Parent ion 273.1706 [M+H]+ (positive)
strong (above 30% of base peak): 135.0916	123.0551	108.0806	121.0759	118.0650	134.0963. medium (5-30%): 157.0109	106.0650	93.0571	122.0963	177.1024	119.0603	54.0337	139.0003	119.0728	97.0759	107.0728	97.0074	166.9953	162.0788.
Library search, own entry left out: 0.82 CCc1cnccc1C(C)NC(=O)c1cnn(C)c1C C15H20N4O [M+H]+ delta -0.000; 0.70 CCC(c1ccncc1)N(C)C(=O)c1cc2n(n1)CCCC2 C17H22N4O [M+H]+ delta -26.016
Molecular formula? C15H20N4O
Precursor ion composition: C15H21N4O+
What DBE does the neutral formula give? 8
Top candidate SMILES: CCc1cnccc1C(C)NC(=O)c1cc(C)nn1C
Which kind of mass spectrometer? Orbitrap ID-X
CE: NCE 60%
